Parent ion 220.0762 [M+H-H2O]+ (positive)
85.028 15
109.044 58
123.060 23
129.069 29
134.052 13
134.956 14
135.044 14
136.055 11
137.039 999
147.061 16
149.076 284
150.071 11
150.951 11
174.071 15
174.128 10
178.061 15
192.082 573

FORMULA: C12H12FNO3
SMILES: Cc1ccc(F)c(C(=O)NC2(C(=O)O)CC2)c1
INSTRUMENT: Orbitrap ID-X
COLLISION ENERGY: 30% (normalized)
